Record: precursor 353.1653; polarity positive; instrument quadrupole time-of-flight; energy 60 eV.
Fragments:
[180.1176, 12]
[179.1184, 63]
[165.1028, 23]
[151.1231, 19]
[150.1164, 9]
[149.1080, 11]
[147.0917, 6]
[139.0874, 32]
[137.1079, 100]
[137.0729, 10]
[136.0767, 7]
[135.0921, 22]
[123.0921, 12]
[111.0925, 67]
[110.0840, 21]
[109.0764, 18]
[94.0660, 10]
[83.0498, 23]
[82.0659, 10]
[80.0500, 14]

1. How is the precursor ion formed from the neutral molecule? [M+H]+
2. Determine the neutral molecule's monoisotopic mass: 352.1569
3. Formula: C16H24N4O3S
4. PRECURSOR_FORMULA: C16H25N4O3S+
5. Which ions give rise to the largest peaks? 179.1184 C10H15N2O+, 137.1079 C8H13N2+, 111.0925 C6H11N2+
6. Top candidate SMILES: C1COC(c2c(C)nn(C)c2C)C1CNS(=O)(=O)CC1(C#N)CC1
